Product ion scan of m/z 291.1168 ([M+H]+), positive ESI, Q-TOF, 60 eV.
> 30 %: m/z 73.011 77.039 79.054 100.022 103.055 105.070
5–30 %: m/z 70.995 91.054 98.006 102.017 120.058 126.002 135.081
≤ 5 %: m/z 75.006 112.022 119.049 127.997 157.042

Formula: C15H18N2O2S
Groups: amide; methoxy; benzene ring; thiazole
Name: N-[1-(2-methoxyphenyl)ethyl]-N,4-dimethyl-1,3-thiazole-5-carboxamide
Smiles: COc1ccccc1C(C)N(C)C(=O)c1scnc1C
